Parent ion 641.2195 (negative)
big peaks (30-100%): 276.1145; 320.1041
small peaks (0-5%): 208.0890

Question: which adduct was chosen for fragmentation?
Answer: [2M-H]-
Question: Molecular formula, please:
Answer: C18H15N3O3
Question: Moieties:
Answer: carboxylic acid, amide, benzene ring, imidazole
Question: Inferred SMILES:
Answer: O=C(O)C1(C(=O)Nc2cccc(-c3nc4ccccc4[nH]3)c2)CC1
Question: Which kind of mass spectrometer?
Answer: Bruker timsTOF Pro 2
Question: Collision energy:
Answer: 40 eV
Question: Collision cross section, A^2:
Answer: 255.5
